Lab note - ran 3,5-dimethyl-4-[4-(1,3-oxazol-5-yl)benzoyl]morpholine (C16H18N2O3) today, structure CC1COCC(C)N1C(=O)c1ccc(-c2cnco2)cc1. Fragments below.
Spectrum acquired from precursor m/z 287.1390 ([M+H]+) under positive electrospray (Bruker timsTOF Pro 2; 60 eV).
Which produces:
big peaks (above 30% of base peak): m/z 89.039 [C7H5+]
mid-size peaks (5-30%): m/z 116.050 [C8H6N+] / 117.034 / 172.040 [C10H6NO2+]
small peaks (below 5%): m/z 144.045 [C9H6NO+]
CCS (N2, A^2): 168.0
